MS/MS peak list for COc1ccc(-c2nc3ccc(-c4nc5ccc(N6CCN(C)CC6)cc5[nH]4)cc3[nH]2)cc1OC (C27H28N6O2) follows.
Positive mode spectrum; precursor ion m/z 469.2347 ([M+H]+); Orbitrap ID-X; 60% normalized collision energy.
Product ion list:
177.051 100
197.057 30
224.068 31
425.210 18
453.204 72
